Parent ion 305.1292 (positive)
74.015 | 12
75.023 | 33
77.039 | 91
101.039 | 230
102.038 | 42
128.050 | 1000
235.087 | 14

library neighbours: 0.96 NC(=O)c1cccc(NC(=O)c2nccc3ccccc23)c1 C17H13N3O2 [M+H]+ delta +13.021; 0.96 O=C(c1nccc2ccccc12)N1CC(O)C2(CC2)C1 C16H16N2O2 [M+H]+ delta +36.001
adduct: [M+H]+
neutral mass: 304.1212
formula: C19H16N2O2
fragments: 128.050 C9H6N+; 77.039 C6H5+; 75.023 C6H3+
smiles: C=CCOc1cccc(NC(=O)c2nccc3ccccc23)c1
instrument: Bruker timsTOF Pro 2
collision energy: 60 eV
ccs: 175.7
